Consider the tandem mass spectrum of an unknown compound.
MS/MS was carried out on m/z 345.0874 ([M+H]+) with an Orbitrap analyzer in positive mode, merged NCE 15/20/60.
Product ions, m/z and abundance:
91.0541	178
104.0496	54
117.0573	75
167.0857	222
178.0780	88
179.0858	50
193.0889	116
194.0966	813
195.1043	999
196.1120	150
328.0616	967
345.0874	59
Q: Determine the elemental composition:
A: C15H15F3N2O2S
Q: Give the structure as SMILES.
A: NC(c1ccccc1)C(NS(=O)(=O)C(F)(F)F)c1ccccc1
